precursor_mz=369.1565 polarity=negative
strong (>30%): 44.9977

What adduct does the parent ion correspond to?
[M+HCOO]-
What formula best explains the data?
C18H20N4O2
Identify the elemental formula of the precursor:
C19H21N4O4-
Predicted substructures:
urea, benzene ring, furan, pyrazole
Please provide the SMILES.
O=C(NCCc1ccccc1)NCCn1cc(-c2ccco2)cn1
MS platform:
Orbitrap ID-X
Energy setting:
NCE 20
